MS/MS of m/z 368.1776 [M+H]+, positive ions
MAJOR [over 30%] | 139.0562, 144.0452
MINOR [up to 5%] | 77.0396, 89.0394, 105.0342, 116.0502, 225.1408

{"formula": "C21H22FN3O2", "fragments": "139.0562 C8H8FO+", "smiles": "COc1ccc(CN2CCN(C(=O)c3c[nH]c4ccccc34)CC2)cc1F", "instrument": "Bruker timsTOF Pro 2", "collision_energy": "40 eV", "ccs": "193.5"}
